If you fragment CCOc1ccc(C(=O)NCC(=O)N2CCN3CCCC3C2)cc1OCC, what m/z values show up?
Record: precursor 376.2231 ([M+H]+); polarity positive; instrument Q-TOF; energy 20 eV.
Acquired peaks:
- over 30%: 127.1232 193.0867 250.1085 376.2243
- up to 5%: 165.0553
